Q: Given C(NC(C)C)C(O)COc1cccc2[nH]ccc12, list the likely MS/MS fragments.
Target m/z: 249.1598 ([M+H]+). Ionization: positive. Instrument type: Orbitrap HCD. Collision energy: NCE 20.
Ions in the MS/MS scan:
mz,intensity,formula
58.0650,3,C3H8N+
72.0806,8,C4H10N+
74.0598,5,C3H8NO+
86.0963,2,C5H12N+
98.0962,8,C6H12N+
116.1068,70,C6H14NO+
134.0599,3,C8H8NO+
146.0599,9,C9H8NO+
172.0756,22,C11H10NO+
249.1594,100,C14H21N2O2+
